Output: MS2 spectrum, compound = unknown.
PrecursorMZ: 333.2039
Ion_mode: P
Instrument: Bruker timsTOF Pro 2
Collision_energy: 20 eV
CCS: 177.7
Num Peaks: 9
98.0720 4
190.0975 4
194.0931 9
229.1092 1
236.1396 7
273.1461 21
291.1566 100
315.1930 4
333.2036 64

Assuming [M+H]+, subtracting the adduct gives 333.2039 - 1.0073 = 332.1966 Da for the neutral.
formula_candidates=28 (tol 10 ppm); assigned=C16H24N6O2; error=+1.7 ppm; rdbe=8
Fragment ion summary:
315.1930 C16H23N6O+, loss of water (H2O)
291.1566 C13H19N6O2+, loss of propene (C3H6)
273.1461 C13H17N6O+, loss of C3H8O
236.1396 C12H18N3O2+, loss of C4H7N3
194.0931 C9H12N3O2+, loss of C7H13N3
190.0975 C10H12N3O+, loss of C6H13N3O
98.0720 C4H8N3+, loss of C12H17N3O2
Interpreted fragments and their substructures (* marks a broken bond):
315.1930 *C1(Cc2nncn2C)CCCN(c2cc(OC(C)C)ncn2)C1
291.1566 *Oc1cc(N2CCCC(O)(Cc3nncn3C)C2)ncn1
273.1461 *c1cc(N2CCCC(O)(Cc3nncn3C)C2)ncn1
236.1396 *C1(O)CCCN(c2cc(OC(C)C)ncn2)C1
Best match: CC(C)Oc1cc(N2CCCC(O)(Cc3nncn3C)C2)ncn1 [C16H24N6O2]
